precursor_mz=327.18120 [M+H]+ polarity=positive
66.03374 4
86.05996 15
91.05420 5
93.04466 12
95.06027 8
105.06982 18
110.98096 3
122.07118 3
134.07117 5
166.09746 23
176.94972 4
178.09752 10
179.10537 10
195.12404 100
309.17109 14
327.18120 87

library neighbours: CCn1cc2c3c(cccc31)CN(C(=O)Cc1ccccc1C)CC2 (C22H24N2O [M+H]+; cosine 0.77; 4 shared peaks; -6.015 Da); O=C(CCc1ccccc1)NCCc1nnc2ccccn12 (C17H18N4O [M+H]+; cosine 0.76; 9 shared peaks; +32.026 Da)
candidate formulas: C18H22N4O2 (-1.1 ppm), C13H22F4N4O (+2.9 ppm), C15H23FN4O3 (-4.6 ppm); 17 CHNOPSFCl formulas within 5 ppm
formula: C18H22N4O2
rdbe: 10
smiles: O=C(CCc1ccccc1)NCc1nccc(N2CCOCC2)n1
instrument: Orbitrap ID-X, MSn scans merged into one pseudo-MS2
collision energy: merged NCE 20/40/45/60
